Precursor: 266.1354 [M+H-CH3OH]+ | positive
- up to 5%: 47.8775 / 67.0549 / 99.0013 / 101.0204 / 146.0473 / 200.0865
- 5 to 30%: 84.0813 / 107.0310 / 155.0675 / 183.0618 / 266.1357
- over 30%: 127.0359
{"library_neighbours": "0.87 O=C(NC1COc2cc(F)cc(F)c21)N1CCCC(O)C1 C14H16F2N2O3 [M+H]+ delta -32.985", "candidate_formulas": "C11H27N3O2S2 (-0.4 ppm), C16H21F2NO2 (+1.0 ppm), C13H28ClNO2S (+4.7 ppm); 19 CHNOPSFCl formulas within 10 ppm", "formula": "C16H21F2NO2", "fragments": "183.0618 C10H9F2O+; 155.0675 C9H9F2+; 127.0359 C7H5F2+; 84.0813 C5H10N+", "groups": "amide; methoxy; benzene ring; aryl fluoride", "smiles": "C(CCC(=O)NC1CCC1COC)c1cc(F)ccc1F", "instrument": "Bruker timsTOF Pro 2", "collision_energy": "stepped 20/40/60 eV", "ccs": "155.5"}
